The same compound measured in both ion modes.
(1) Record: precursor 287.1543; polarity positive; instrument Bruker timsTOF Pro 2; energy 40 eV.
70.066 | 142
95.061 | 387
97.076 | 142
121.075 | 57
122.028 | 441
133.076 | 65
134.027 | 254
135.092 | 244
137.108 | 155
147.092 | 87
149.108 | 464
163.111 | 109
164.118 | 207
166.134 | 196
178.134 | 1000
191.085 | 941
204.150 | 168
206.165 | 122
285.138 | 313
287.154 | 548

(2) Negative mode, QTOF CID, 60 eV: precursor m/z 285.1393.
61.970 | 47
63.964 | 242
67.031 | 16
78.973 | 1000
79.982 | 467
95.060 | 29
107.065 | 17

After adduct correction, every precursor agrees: 286.1470 from 287.1543 as [M+H]+, 286.1466 from 285.1393 as [M-H]-.
Molecular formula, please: C12H22N4O2S
Exercise: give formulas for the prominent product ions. from the [M+H]+ precursor, 191.085 C7H15N2O2S+, 178.134 C10H16N3+, 149.108 C9H13N2+, 122.028 C3H8NO2S+, 95.061 C5H7N2+
Which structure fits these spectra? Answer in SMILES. NS(=O)(=O)CCCN1CCCC(c2cc(C)[nH]n2)C1
Library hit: 3-[3-(5-methyl-1H-pyrazol-3-yl)piperidin-1-yl]propane-1-sulfonamide
